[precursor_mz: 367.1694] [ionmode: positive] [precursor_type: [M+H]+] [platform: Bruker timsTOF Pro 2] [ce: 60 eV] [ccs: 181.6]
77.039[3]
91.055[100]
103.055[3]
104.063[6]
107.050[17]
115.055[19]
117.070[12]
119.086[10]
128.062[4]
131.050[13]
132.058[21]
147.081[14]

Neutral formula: C18H26N2O4S. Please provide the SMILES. CCS(=O)(=O)N1CCC(NC(=O)C2(c3ccccc3OC)CC2)CC1.
